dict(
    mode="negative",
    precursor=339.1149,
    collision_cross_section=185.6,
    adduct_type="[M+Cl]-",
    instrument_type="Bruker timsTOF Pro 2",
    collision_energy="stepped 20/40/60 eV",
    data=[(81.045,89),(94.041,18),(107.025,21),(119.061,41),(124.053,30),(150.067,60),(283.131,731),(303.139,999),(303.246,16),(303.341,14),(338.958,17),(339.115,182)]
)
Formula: C14H17FN6O
What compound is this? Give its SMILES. O=C(Cc1ccn[nH]1)NCC1CC(F)CN1c1cccnn1
